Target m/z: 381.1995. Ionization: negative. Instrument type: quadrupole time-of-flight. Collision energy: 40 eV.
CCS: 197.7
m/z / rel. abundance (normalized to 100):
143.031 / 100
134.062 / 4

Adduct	[M-H]-
Neutral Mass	382.2068
Formula	C20H28F2N2O3
Precursor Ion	C20H27F2N2O3-
Groups	urea; benzene ring
Smiles	CN(Cc1ccc(OC(F)F)cc1)C(=O)NC1CCOC2(CCCCC2)C1
Name	3-{[4-(difluoromethoxy)phenyl]methyl}-3-methyl-1-{1-oxaspiro[5.5]undecan-4-yl}urea
